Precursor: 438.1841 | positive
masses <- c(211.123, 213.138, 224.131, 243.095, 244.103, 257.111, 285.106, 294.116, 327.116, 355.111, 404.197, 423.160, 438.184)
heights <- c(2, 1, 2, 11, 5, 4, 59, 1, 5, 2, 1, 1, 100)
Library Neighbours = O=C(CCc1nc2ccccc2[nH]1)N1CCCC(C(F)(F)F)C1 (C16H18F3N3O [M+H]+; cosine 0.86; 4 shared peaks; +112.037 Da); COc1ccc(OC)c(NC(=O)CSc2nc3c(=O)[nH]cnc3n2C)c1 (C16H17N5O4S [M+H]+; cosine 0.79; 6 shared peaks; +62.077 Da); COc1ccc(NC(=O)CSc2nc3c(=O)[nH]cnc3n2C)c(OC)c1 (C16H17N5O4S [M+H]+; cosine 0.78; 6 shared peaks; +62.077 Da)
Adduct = [M+H]+
Candidate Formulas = C19H28ClN7OS (+0.8 ppm), C24H27N3O3S (-1.1 ppm), C22H32NO4PS (-4.9 ppm); 84 CHNOPSFCl formulas within 5 ppm
Formula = C24H27N3O3S
Fragments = 285.106 C16H17N2OS+; 244.103 C14H16N2S+; 243.095 C14H15N2S+
Smiles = COc1ccc(OC)c(NC(=O)CSC2=NC3(CCCC3)N=C2c2ccc(C)cc2)c1
Instrument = Orbitrap ID-X
Collision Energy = NCE 20
